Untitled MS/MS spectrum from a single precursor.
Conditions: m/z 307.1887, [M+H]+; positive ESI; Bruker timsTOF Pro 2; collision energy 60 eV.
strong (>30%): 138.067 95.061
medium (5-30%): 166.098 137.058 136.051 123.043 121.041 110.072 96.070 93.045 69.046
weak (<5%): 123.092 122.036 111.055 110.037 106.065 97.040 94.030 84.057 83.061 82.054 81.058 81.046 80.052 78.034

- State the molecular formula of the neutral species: C14H22N6O2
- Which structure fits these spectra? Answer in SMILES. CCn1nc(C)c(NC(=O)Nc2ccn(CCOC)n2)c1C
- State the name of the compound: 3-(1-ethyl-3,5-dimethyl-1H-pyrazol-4-yl)-1-[1-(2-methoxyethyl)-1H-pyrazol-3-yl]urea
